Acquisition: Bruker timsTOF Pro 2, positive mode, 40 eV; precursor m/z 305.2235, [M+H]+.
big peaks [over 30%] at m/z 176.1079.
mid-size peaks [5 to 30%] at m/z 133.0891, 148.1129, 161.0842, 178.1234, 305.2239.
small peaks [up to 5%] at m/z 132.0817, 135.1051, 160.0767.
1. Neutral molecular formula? C18H28N2O2
2. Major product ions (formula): 178.1234 C11H16NO+; 176.1079 C11H14NO+; 161.0842 C10H11NO+; 148.1129 C10H14N+; 133.0891 C9H11N+
3. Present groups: amide, alcohol, pyridine
4. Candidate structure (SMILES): C1CCC(C)(O)CCN1C(=O)c1ccc(C(C)C)nc1CC
